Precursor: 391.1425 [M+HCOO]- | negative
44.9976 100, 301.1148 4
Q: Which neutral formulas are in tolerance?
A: C11H27ClN4O4S (+0.4 ppm), C18H23N2O3P (-1.0 ppm), C19H23ClN2O2 (-1.5 ppm), C17H27FO2S2 (+1.9 ppm), C15H24FN2O4P (-4.3 ppm); 35 CHNOPSFCl formulas within 5 ppm
Q: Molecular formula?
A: C19H23ClN2O2
Q: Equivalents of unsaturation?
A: 9
Q: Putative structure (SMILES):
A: O=C(Cc1ccc(Cl)cc1)NCC1CCN(Cc2ccco2)CC1
Q: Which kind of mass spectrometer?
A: Orbitrap ID-X
Q: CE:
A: 15% (normalized)
